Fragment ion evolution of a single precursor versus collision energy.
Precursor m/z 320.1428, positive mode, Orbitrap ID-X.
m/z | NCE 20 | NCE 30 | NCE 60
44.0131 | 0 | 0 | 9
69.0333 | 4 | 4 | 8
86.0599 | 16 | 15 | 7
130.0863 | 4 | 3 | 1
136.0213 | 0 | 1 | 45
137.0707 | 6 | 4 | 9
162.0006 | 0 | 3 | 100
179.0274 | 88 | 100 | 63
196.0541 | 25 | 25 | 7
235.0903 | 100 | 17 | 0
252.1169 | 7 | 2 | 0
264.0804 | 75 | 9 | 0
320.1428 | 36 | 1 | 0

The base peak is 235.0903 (C12H15N2OS+) when the collision energy is low and 162.0006 (C8H4NOS+) when it is high.
Fragmented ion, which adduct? [M+H]+. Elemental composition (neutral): C16H21N3O2S. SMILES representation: CC(C)(C)NC(=O)c1ccc(NC(=S)NC(=O)C2CC2)cc1. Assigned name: N-tert-butyl-4-{[(cyclopropylcarbonyl)carbamothioyl]amino}benzamide.
